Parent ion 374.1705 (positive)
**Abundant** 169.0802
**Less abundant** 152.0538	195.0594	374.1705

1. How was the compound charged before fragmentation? [M+H]+
2. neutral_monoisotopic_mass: 373.1624
3. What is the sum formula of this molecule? C20H24FN3OS
4. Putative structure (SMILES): Cc1nc(C2CCCN2C(=O)NCC2(c3ccc(F)cc3)CCC2)cs1
5. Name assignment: N-{[1-(4-fluorophenyl)cyclobutyl]methyl}-2-(2-methyl-1,3-thiazol-4-yl)pyrrolidine-1-carboxamide
6. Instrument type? Bruker timsTOF Pro 2
7. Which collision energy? 20 eV
8. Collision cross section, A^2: 182.0
